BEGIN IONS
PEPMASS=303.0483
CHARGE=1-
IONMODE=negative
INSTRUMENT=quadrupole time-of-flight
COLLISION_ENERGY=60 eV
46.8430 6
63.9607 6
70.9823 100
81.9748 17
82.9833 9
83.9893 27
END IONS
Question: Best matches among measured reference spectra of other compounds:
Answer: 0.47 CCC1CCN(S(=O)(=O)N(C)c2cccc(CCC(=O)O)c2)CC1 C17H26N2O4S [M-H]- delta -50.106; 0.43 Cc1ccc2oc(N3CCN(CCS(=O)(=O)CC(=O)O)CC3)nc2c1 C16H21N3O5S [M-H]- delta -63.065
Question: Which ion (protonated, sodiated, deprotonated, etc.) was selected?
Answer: [M-H]-
Question: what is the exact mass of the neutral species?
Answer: 304.0551
Question: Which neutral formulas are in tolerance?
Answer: C10H14FN4O2PS (-1.1 ppm), C11H16N2O4S2 (+1.4 ppm), C14H12F4OS (+3.5 ppm), C10H13ClN4O5 (-6.2 ppm), C10H19F2O2PS2 (+7.8 ppm); 73 CHNOPSFCl formulas within 10 ppm
Question: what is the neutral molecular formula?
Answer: C11H16N2O4S2
Question: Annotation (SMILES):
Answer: c1snc(C(=O)OC)c1S(=O)(=O)NCC1(CC)CC1
